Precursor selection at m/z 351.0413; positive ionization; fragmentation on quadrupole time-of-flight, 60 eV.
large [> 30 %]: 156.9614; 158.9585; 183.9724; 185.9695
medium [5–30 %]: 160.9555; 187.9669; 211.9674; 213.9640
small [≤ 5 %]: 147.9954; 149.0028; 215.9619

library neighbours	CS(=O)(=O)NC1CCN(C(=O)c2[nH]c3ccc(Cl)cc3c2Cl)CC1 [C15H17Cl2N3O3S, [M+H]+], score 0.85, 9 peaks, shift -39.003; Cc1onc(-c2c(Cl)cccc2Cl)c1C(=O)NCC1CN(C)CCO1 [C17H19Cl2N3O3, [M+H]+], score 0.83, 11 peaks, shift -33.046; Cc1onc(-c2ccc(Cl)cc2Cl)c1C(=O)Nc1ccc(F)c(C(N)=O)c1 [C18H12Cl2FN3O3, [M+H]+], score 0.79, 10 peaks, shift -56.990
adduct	[M+H]+
formula	C15H12Cl2N4O2
name	3,5-dichloro-N-[(3-cyclopropyl-1,2,4-oxadiazol-5-yl)methyl]-1H-indole-2-carboxamide
smiles	O=C(NCc1nc(C2CC2)no1)c1[nH]c2ccc(Cl)cc2c1Cl
